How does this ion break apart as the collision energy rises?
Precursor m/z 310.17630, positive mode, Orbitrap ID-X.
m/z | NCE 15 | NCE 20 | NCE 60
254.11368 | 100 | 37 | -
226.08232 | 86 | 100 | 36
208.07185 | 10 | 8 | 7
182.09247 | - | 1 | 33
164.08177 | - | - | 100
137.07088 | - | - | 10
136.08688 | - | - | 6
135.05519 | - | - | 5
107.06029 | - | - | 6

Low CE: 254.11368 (C11H16N3O4+) most intense. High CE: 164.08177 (C8H10N3O+) most intense.
Question: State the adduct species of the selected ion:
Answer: [M+H]+
Question: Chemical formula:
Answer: C15H23N3O4
Question: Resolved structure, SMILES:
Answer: CCOC(=O)c1nn(C)c2c1CN(C(=O)OC(C)(C)C)CC2
